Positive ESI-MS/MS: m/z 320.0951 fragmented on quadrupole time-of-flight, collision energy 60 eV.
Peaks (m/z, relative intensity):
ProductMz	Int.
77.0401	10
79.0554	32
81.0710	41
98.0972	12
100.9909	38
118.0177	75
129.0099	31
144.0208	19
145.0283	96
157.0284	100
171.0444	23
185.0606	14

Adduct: [M+H]+
Formula: C11H18ClN5O2S
Smiles: CS(=O)(=O)NC1CCCC1CNc1ncnc(N)c1Cl
